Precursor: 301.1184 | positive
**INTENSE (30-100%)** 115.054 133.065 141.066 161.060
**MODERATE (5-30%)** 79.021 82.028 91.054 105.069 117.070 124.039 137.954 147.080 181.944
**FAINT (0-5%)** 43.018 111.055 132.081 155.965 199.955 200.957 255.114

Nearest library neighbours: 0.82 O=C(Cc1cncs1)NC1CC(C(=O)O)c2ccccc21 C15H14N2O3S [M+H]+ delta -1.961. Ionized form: [M+H]+. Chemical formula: C16H16N2O4. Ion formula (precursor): C16H17N2O4+. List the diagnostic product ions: 91.054 = benzyl/tropylium. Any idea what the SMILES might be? Cc1noc(C)c1C(=O)NC1(C(=O)O)CCc2ccccc21. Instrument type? Orbitrap ID-X. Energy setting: stepped or merged NCE 20/30/60.
